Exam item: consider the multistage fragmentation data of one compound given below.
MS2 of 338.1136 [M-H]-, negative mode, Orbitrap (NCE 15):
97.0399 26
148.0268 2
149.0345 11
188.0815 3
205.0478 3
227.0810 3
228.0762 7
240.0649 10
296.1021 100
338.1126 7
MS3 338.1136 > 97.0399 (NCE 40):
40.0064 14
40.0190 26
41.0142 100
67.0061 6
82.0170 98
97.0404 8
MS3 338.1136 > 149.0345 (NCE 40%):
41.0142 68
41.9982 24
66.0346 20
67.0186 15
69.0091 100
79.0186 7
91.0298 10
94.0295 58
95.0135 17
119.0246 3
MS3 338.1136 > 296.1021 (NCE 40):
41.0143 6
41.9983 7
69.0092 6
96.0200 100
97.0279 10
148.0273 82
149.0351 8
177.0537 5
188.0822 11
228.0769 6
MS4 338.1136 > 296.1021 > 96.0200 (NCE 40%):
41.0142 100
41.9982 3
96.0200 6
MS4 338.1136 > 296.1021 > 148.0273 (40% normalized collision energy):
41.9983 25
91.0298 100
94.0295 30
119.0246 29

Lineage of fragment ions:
C18H16N3O4- -(C14H11NO3)-> C4H5N2O-
C18H16N3O4- -(C2H2O)-> C16H14N3O3- -(C9H10NO)-> C7H4N2O2-
{"formula": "C18H17N3O4", "smiles": "Cc1cc(NC(=O)C(Cc2ccccc2)NC(=O)c2ccco2)no1"}
